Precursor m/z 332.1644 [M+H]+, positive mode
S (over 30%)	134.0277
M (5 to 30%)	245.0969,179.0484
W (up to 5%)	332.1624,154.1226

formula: C14H25N3O4S
precursor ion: C14H26N3O4S+
rdbe: 4
name: 2-(1,1-dioxo-1lambda6,2-thiazolidin-2-yl)-N-[(1R,2S)-2-(3-hydroxypyrrolidin-1-yl)cyclopentyl]acetamide
smiles: C1(N2CCC(O)C2)CCCC1NC(=O)CN1CCCS1(=O)=O
instrument: Bruker timsTOF Pro 2
collision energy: 40 eV
ccs: 172.0
